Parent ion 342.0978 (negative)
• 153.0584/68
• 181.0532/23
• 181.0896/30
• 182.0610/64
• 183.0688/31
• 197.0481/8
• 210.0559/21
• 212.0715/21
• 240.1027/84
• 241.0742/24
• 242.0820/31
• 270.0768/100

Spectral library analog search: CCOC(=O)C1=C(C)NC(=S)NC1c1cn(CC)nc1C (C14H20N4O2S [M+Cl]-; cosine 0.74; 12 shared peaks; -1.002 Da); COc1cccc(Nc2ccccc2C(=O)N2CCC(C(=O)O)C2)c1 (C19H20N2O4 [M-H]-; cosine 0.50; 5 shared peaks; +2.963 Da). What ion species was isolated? [M-H]-. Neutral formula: C18H17NO6. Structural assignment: COC(=O)c1cc(-c2cc3c(cc2C(=O)O)OCO3)n2c1CCCC2. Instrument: Orbitrap ID-X, MSn scans merged into one pseudo-MS2. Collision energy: stepped or merged NCE 20/30/40/60.
